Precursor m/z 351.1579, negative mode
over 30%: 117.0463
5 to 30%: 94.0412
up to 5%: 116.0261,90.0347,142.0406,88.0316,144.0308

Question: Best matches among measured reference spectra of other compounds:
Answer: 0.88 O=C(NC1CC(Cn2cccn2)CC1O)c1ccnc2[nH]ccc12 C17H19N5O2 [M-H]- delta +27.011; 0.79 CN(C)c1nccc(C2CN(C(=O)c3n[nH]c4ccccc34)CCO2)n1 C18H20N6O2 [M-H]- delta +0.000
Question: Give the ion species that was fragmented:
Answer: [M-H]-
Question: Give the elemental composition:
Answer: C18H20N6O2
Question: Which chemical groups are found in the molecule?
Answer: amide, methoxy, benzene ring, pyrrolidine, pyrazole, pyrimidine
Question: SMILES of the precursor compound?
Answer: c12ccccc1[nH]nc2C(=O)NCC1CC(OC)CN1c1ccncn1
Question: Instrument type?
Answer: Bruker timsTOF Pro 2
Question: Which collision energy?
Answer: 60 eV
Question: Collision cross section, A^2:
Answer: 191.4
